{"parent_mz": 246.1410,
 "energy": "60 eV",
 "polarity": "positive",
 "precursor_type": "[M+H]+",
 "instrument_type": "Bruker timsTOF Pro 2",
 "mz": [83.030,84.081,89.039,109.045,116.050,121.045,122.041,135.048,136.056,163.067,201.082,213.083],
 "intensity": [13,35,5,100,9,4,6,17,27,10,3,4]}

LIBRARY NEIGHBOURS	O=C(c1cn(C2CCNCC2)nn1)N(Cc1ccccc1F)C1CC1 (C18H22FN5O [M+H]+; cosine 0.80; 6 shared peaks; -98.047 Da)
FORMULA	C14H16FN3
FRAGMENTS	163.067 C9H8FN2+; 109.045 C7H6F+; 84.081 C5H10N+
DIAGNOSTIC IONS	109.045 = fluorobenzyl, 84.081 = tetrahydropyridinium (piperidine type)
SMILES	Fc1cccc(-c2c[nH]c(C3CCCCN3)n2)c1
NAME	2-[4-(3-fluorophenyl)-1H-imidazol-2-yl]piperidine
